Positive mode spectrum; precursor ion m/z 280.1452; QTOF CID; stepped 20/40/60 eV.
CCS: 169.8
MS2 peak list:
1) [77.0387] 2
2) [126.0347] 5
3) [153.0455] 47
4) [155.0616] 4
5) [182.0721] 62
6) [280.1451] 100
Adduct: [M+H]+
Formula: C17H17N3O
Groups: aniline nitrogen; nitrile; benzene ring; pyridine; pyrrolidine
Smiles: N#Cc1cc(N2CCC3(CCOC3)C2)nc2ccccc12
